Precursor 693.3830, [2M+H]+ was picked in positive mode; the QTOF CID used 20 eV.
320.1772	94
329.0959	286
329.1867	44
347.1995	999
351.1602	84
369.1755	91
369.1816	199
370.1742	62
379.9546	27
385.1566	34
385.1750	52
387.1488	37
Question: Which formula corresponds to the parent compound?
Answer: C19H26N2O4
Question: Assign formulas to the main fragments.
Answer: 329.1867 C19H25N2O3+
Question: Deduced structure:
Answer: COc1ccc2c(c1)N(C(=O)CN1CCCCC(O)C1=O)CCCC2
